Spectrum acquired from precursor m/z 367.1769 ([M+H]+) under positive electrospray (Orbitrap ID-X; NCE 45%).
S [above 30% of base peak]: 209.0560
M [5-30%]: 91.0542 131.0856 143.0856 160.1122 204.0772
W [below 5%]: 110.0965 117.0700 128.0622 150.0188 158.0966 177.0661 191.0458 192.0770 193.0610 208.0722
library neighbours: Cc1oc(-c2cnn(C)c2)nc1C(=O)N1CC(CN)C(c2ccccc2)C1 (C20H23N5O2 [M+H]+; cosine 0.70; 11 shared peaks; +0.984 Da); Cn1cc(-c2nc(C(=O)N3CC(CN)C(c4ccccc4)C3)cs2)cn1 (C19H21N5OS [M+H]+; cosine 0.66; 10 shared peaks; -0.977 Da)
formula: C20H22N4O3
fragments: 204.0772 C10H10N3O2+; 193.0610 C9H9N2O3+; 192.0770 C9H10N3O2+; 160.1122 C11H14N+; 143.0856 C11H11+; 131.0856 C10H11+; 117.0700 C9H9+; 91.0542 C7H7+
rdbe: 12
smiles: Cc1oc2ncn(C)c(=O)c2c1C(=O)N1CC(CN)C(c2ccccc2)C1
